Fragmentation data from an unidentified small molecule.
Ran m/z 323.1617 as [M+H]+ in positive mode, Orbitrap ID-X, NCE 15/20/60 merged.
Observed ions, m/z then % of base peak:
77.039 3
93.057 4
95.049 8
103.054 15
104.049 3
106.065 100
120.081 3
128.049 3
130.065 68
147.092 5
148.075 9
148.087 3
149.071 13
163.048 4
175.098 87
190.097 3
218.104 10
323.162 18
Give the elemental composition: C17H18N6O
Give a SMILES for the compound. O=C(NCCc1ccncc1)NCc1cn(-c2ccccc2)nn1
